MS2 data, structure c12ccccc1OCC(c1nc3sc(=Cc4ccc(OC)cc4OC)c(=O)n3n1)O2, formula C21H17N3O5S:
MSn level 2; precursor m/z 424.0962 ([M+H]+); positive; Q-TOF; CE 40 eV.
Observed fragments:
121.029 (100), 161.060 (55), 194.040 (70), 235.054 (38), 276.080 (37), 288.081 (73), 316.076 (25), 396.102 (46)
